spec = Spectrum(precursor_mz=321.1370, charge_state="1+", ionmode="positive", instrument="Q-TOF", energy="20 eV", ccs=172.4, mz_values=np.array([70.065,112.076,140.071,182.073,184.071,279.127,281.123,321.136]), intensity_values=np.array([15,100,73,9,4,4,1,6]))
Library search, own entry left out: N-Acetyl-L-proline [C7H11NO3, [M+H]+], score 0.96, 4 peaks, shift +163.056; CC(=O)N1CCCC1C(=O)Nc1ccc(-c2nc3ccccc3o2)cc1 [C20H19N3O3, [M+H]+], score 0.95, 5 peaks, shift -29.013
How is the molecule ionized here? [M+H]+
Write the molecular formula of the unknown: C17H21ClN2O2
Substructures: amide; benzene ring; pyrrolidine; aryl chloride
Top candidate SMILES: CC(=O)N1CCCC1C(=O)N1CC(Cc2ccccc2Cl)C1
